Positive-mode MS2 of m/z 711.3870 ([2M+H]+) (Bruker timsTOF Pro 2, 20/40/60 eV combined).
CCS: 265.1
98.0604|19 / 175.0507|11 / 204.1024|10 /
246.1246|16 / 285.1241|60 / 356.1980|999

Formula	C20H25N3O3
Fragments	356.1980 C20H26N3O3+; 285.1241 C16H17N2O3+
Rdbe	10
Smiles	O=C(c1ccc(OCc2noc(C3CCCCC3)n2)cc1)N1CCCC1
